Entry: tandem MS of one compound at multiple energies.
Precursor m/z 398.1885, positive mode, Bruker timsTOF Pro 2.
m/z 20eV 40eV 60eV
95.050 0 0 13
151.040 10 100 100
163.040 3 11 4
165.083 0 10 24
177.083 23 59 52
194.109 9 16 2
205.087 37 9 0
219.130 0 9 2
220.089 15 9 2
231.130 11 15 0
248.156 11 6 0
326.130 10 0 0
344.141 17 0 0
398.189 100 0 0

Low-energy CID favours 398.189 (C22H25FN3O3+), whereas high-energy CID favours 151.040 (C8H7O3+).
Adduct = [M+H]+
Formula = C22H24FN3O3
Smiles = COc1ccc(C(=O)NCCc2nc3c(F)cccc3n2C)c(OCC2CC2)c1
